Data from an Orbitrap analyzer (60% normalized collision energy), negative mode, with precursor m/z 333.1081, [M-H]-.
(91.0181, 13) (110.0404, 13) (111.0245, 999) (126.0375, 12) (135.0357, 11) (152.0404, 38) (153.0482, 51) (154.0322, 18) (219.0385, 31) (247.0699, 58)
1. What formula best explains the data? C17H19FN2O2S
2. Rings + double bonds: 9
3. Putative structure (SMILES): CCC(Oc1ccc(F)cc1)C(=O)Nc1nc2c(s1)CCCC2
